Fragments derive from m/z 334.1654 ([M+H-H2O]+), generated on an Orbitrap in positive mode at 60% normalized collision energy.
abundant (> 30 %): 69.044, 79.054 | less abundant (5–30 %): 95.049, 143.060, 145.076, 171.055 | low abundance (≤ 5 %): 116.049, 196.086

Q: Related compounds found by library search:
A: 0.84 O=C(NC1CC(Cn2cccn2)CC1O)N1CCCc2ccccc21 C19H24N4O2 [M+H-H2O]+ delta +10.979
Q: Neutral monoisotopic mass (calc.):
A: 351.1695
Q: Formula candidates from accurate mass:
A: C16H25ClF3N3 (-0.6 ppm), C19H21N5O2 (-2.4 ppm), C12H26N5O5P (+4.4 ppm); 19 CHNOPSFCl formulas within 5 ppm
Q: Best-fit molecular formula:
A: C19H21N5O2
Q: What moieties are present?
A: amide, alcohol, benzene ring, pyrazole
Q: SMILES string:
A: O=C(NC1CC(Cn2cccn2)CC1O)c1cccc(-c2ccn[nH]2)c1
